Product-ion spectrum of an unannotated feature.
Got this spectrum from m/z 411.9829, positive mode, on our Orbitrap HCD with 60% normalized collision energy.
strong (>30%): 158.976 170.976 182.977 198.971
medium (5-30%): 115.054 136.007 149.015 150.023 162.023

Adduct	[M+H]+
Formula	C19H13Cl4NO
Smiles	O=C1C(=Cc2ccc(Cl)c(Cl)c2)CNCC1=Cc1ccc(Cl)c(Cl)c1
